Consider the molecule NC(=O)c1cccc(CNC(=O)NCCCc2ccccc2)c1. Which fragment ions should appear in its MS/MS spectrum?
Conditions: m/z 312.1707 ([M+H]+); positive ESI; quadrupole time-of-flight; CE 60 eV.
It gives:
m/z 77.0394: 142 | m/z 79.0552: 80 | m/z 89.0392: 230 | m/z 91.0549: 999 | m/z 106.0662: 138 | m/z 134.0611: 109 | m/z 165.0709: 102 | m/z 178.0788: 68
